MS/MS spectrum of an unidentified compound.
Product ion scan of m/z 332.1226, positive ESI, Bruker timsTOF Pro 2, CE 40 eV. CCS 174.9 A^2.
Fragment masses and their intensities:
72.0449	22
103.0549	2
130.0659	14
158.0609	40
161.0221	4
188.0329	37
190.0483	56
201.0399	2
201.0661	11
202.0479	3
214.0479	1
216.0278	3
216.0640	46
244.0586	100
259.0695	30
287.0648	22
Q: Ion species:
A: [M+H]+
Q: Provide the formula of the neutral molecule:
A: C14H16F3N3O3
Q: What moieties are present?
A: lactam, urea, benzene ring, trifluoromethyl
Q: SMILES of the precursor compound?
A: CN(C)C(=O)NC1CCN(c2cccc(OC(F)(F)F)c2)C1=O
